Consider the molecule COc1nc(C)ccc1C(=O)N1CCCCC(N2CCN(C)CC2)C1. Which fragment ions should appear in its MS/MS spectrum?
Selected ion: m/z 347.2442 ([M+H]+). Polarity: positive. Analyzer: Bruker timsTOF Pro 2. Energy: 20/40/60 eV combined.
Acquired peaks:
abundant (30-100%): 150.056 [C8H8NO2+] / 347.245 [C19H31N4O2+]. less abundant (5-30%): 247.145 [C14H19N2O2+] / 92.050 [C6H6N+] / 120.045 [C7H6NO+]. low abundance (0-5%): 94.065 [C6H8N+].
CCS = 183.6
